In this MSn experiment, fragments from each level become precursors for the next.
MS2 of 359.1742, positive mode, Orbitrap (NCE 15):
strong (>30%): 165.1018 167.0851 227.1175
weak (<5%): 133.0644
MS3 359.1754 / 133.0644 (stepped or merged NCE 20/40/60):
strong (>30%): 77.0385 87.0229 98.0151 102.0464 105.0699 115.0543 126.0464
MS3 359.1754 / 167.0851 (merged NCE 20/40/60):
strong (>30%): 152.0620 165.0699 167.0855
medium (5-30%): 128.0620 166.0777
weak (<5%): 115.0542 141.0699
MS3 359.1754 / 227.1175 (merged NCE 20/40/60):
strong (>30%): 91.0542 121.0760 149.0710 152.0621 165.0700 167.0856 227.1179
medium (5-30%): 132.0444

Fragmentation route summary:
C23H23N2O2+, minus C14H14N2O gives C9H9O+
C23H23N2O2+, minus C10H12N2O2 gives C13H11+
C23H23N2O2+, minus C9H8O gives C14H15N2O+
- Anyone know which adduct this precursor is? [M+H]+
- What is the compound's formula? C23H22N2O2
- What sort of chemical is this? Diphenylmethanes
- Deduced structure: c1ccc(C(C(=O)NNC(=O)CCc2ccccc2)c2ccccc2)cc1
